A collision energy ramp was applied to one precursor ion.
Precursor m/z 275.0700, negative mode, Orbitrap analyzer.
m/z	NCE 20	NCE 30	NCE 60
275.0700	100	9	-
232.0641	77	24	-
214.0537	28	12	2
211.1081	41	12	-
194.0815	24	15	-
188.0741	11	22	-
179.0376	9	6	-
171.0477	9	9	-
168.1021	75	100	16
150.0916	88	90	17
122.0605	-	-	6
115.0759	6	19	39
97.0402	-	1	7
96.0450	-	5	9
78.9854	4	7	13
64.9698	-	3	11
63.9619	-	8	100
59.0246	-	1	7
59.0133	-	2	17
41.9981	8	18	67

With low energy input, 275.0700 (C10H15N2O5S-) is the prominent product ion; with high energy input, 63.9619 (O2S-) is.
adduct: [M-H]-
fragments: 232.0641 C9H14NO4S-; 214.0537 C9H12NO3S-; 211.1081 C10H15N2O3-; 194.0815 C10H12NO3-; 188.0741 C8H14NO2S-; 168.1021 C9H14NO2-; 150.0916 C9H12NO-; 115.0759 C6H11O2-
formula: C10H16N2O5S
name: Biotin sulfone
smiles: O=C(O)CCCCC1C2NC(=O)NC2CS1(=O)=O
